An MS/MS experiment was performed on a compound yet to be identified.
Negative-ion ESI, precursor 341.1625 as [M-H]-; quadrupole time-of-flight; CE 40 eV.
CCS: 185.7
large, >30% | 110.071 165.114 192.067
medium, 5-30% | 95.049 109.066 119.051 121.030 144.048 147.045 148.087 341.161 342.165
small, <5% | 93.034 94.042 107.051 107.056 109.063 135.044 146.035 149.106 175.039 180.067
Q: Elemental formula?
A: C18H22N4O3
Q: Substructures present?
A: amide, benzene ring
Q: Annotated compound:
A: 3-(1,3-dioxaindan-5-yl)-N-{3-ethyl-5H,6H,7H,8H-[1,2,4]triazolo[4,3-a]pyridin-6-yl}propanamide
Q: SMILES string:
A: C1C(NC(=O)CCc2ccc3c(c2)OCO3)CCc2nnc(CC)n21
